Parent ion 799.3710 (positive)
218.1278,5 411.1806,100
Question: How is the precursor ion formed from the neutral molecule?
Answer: [2M+Na]+
Question: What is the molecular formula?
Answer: C20H25FN4O3
Question: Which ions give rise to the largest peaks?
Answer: 411.1806 C20H25FN4NaO3+
Question: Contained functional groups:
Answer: urea, benzene ring, piperidine, aryl fluoride
Question: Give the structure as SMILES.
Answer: CC(C)c1nc(C2CCN(C(=O)NC3CCOc4ccc(F)cc43)CC2)no1
Question: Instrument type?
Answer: Bruker timsTOF Pro 2
Question: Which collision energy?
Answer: 40 eV
Question: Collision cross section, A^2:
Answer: 271.1
